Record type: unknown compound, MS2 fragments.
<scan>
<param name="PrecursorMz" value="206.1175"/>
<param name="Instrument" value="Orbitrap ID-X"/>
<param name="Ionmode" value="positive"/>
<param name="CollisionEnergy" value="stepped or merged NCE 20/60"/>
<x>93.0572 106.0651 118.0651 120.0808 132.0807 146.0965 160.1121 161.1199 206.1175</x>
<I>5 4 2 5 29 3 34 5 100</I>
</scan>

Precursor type [M+H]+; M(neutral) = 206.1175 - 1.0073 = 205.1102 Da.
With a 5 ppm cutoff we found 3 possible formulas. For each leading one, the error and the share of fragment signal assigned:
C12H15NO2 -0.3 ppm, 100%
C5H15N7S -3.6 ppm, 0%
C7H16ClN5 +3.9 ppm, 0%
Peak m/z 160.1121 is consistent with C11H14N+, a subformula of C12H15NO2 but not of C5H15N7S.
The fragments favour C12H15NO2 (-0.3 ppm; RDBE 6).
Can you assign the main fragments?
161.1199 C11H15N+, loss of CHO2
160.1121 C11H14N+, loss of formic acid (or H2O + CO) (CH2O2)
146.0965 C10H12N+, loss of C2H4O2
132.0807 C9H10N+, loss of C3H6O2 (methyl acetate or propionic acid)
120.0808 C8H10N+, loss of C4H6O2
106.0651 C7H8N+, loss of C5H8O2
93.0572 C6H7N+, loss of C6H9O2
Spectrum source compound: C1CCCC(C(=O)O)(c2cccnc2)C1, C12H15NO2.
Heads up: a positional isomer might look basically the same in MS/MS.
